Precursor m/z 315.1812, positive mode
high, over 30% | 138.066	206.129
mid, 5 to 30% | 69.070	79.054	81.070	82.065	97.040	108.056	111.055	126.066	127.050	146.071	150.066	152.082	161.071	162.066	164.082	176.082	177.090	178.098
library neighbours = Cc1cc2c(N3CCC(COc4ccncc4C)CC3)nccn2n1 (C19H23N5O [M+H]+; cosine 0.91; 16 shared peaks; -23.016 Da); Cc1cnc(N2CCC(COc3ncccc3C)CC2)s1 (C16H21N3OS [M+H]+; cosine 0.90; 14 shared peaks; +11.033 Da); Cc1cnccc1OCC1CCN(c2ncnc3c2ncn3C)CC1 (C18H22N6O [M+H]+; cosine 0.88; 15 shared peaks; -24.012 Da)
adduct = [M+H]+
candidate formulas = C13H27FO7 (-0.5 ppm), C17H22N4O2 (-1.1 ppm), C8H24FN8O2P (-1.5 ppm), C16H26O6 (+3.1 ppm), C12H25F3N4S (-4.1 ppm); 16 CHNOPSFCl formulas within 5 ppm
formula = C17H22N4O2
precursor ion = C17H23N4O2+
rdbe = 9
smiles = COc1nccnc1N1CCC(COc2ncccc2C)CC1
instrument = Orbitrap ID-X
collision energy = 60% (normalized)
